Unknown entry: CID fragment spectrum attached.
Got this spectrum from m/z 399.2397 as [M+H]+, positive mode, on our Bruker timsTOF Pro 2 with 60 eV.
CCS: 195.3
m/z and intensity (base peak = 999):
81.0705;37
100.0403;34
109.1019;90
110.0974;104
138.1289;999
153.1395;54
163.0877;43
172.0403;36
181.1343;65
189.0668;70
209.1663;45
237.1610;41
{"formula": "C22H30N4O3", "smiles": "CCOc1ccc(-c2noc(CCC(=O)N3CCC4(CCNCC4)CC3)n2)cc1"}
